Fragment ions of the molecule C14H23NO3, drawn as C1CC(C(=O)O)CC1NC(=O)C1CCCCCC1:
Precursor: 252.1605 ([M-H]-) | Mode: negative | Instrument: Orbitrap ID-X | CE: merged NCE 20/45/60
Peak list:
252.1596:100 208.1699:13 140.1075:11 128.0712:31 111.0447:3 41.9981:6
